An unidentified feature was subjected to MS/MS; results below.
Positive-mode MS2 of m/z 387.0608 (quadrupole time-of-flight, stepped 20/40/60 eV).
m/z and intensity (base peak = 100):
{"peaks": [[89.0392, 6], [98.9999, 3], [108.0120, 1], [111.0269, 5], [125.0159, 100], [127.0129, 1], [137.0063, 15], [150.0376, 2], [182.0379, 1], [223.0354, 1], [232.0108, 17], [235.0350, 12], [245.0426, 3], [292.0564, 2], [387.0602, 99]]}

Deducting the [M+H]+ adduct from the precursor gives 387.0608 - 1.0073 = 386.0535 Da.
Of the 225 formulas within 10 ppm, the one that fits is C16H19ClN2O3S2 (+2.5 ppm, RDBE 8).
Working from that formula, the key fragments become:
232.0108 C8H10NO3S2+, loss of C8H10ClN
137.0063 C7H5OS+, loss of C9H15ClN2O2S
125.0159 C7H6Cl+, loss of C9H14N2O3S2; chlorobenzyl
111.0269 C6H7S+, loss of C10H13ClN2O3S
89.0392 C7H5+, loss of C9H15ClN2O3S2
Substructures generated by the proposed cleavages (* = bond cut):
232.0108 *C(=O)c1ccc(CCNS(C)(=O)=O)s1
137.0063 *CCc1ccc(C(*)=O)s1
125.0159 *Cc1cccc(Cl)c1
111.0269 *CCc1ccc(*)s1
Correct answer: c1cc(C(=O)N(C)Cc2cccc(Cl)c2)sc1CCNS(C)(=O)=O with formula C16H19ClN2O3S2
